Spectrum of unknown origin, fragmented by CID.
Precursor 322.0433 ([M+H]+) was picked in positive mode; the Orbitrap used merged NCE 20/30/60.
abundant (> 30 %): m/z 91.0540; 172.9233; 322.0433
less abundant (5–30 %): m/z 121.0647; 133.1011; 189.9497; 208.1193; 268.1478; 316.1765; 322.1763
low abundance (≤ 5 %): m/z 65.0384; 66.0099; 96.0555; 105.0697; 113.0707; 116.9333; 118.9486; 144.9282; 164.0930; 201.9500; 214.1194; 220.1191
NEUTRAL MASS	321.0364
FORMULA	C15H16BrNO2
RDBE	8
GROUPS	amide; benzene ring; furan; aryl bromide
SMILES	Brc1ccc(C(=O)NCCCCc2ccccc2)o1
